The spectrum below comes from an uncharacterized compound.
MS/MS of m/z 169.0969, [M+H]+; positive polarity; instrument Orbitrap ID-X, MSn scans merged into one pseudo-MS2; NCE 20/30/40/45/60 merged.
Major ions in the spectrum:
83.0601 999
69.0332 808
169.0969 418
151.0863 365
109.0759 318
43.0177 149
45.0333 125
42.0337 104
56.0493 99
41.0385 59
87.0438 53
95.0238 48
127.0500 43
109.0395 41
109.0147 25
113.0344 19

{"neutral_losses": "H2O (water) to 151.0863, C2H4O2 (acetic acid) to 109.0759", "formula": "C8H12N2O2", "smiles": "Cc1ccn(C(C)CC(=O)O)n1", "name": "3-(3-methyl-1H-pyrazol-1-yl)butanoic acid"}
